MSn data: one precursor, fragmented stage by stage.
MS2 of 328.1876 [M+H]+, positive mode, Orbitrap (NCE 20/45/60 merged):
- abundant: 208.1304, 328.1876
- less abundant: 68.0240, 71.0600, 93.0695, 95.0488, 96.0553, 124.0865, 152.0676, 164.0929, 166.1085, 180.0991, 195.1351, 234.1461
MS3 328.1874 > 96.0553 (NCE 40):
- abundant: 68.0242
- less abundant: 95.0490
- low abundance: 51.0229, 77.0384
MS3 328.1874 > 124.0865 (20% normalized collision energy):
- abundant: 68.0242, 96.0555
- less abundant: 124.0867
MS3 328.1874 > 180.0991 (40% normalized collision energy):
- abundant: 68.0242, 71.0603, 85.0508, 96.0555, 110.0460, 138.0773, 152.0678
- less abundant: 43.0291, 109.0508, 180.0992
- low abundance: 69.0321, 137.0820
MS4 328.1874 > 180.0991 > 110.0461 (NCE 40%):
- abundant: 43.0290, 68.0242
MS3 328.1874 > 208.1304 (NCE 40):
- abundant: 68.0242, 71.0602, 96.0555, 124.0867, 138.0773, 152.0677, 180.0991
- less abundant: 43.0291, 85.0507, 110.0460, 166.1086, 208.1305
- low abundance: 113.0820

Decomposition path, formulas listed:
C16H22N7O+ -(C10H12O)-> C6H10N7+
C16H22N7O+ -(C8H8O)-> C8H14N7+
Question: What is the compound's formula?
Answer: C16H21N7O
Question: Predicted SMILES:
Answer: CCNc1nc(NCC)nc(N(C#N)CCOc2ccccc2)n1
